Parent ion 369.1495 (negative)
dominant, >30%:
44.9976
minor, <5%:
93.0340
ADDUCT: [M+HCOO]-
NEUTRAL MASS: 324.1508
FORMULA: C16H24N2O3S
FRAGMENTS: 93.0340 C6H5O-
RDBE: 6
SMILES: COC1(CNC(=O)NCCOc2ccccc2)CCSCC1
INSTRUMENT: Orbitrap ID-X
COLLISION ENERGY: NCE 60%
